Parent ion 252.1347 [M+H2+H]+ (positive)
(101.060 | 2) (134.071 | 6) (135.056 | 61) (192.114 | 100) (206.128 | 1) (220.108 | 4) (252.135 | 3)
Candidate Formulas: C12H15N3O3 (+1.7 ppm), C10H17F2N3S (+2.6 ppm), C11H20ClNO3 (-5.6 ppm), C7H15F4N3O2 (+7.0 ppm), C12H15F4N (-9.2 ppm); 10 CHNOPSFCl formulas within 10 ppm
Formula: C12H15N3O3
Smiles: COc1ccncc1NC(=O)CN1CCCC1=O
Name: N-(4-methoxypyridin-3-yl)-2-(2-oxopyrrolidin-1-yl)acetamide
Instrument: Bruker timsTOF Pro 2
Collision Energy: 20 eV
Ccs: 157.3
